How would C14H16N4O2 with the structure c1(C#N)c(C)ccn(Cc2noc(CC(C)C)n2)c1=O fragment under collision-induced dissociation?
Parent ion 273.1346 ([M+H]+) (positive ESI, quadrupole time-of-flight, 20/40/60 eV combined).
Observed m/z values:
strong (>30%): 135.0562 [C7H7N2O+] 273.1350 [C14H17N4O2+]
medium (5-30%): 80.0505 [C5H6N+] 84.0818 90.0348 [C6H4N+] 92.0506 [C6H6N+] 117.0456 [C7H5N2+] 119.0614 [C7H7N2+] 139.0875 [C7H11N2O+] 147.0563 [C8H7N2O+]
weak (<5%): 105.0458 [C6H5N2+] 107.0615 [C6H7N2+] 172.0514 [C9H6N3O+] 189.0772 [C9H9N4O+] 190.0620 [C9H8N3O2+]
CCS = 165.1
